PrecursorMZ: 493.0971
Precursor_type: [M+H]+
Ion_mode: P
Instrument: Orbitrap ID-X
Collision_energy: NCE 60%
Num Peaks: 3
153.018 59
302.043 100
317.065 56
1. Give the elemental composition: C22H20O13
2. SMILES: COc1cc(-c2oc3cc(O)cc(O)c3c(=O)c2OC2OC(C(=O)O)C(O)C(O)C2O)ccc1O
3. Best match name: Isorhamnetin 3-glucuronide
